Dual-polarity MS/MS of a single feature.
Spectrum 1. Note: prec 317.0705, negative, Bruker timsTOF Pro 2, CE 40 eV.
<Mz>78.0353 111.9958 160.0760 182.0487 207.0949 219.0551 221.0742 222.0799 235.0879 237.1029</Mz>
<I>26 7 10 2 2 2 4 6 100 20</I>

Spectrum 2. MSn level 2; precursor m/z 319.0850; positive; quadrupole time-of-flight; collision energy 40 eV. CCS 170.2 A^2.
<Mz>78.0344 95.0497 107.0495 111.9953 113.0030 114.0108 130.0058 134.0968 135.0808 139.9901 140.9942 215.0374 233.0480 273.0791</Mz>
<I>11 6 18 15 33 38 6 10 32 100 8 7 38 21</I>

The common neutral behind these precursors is 318.0778 from 317.0705 as [M-H]-; 318.0777 from 319.0850 as [M+H]+.
1. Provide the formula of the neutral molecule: C16H15ClN2O3
2. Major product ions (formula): from the [M+H]+ precursor, 273.0791 C15H14ClN2O+, 233.0480 C12H10ClN2O+, 139.9901 C6H3ClNO+, 135.0808 C9H11O+, 114.0108 C5H5ClN+
3. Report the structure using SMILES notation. CC(C)(C(=O)O)c1ccc(NC(=O)c2ccncc2Cl)cc1
4. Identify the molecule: 2-[4-(3-chloropyridine-4-amido)phenyl]-2-methylpropanoic acid
